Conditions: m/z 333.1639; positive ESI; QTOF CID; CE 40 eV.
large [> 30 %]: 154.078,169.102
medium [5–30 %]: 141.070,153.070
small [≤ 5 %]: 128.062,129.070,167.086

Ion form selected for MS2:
[M+H]+
Monoisotopic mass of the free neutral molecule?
332.1558
Which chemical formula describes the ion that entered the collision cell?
C18H25N2O2S+
Main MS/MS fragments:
169.102 C13H13+, 167.086 C13H11+, 154.078 C12H10+, 153.070 C12H9+, 141.070 C11H9+
Give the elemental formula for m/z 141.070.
C11H9+
What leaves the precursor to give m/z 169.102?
C5H12N2O2S
What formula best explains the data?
C18H24N2O2S
Calc. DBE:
8
Predicted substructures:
tertiary amine, sulfonamide, benzene ring, piperidine
Tentative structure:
c1cc2ccccc2c(CN2CCC(S(N)(=O)=O)CC2)c1CC
